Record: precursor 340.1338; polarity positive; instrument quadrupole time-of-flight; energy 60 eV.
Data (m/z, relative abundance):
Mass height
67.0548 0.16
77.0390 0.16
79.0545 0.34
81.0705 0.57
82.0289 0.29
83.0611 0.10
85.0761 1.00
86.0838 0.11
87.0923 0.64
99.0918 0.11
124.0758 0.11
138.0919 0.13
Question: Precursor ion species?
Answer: [M+H]+
Question: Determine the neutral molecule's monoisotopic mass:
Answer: 339.1253
Question: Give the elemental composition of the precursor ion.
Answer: C15H22N3O4S+
Question: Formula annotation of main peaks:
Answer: 87.0923 C4H11N2+, 85.0761 C4H9N2+, 82.0289 C4H4NO+, 81.0705 C6H9+, 79.0545 C6H7+
Question: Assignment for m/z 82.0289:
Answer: C4H4NO+
Question: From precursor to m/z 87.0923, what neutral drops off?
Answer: C11H11NO4S
Question: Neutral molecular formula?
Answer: C15H21N3O4S
Question: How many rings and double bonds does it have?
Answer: 7
Question: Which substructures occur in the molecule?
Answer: amide, sulfonamide, piperazine
Question: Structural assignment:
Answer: O=C(CC1C=CCC1)N1CCN(S(=O)(=O)Cc2ccon2)CC1
Question: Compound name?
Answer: 2-(cyclopent-2-en-1-yl)-1-{4-[(1,2-oxazol-3-yl)methanesulfonyl]piperazin-1-yl}ethan-1-one
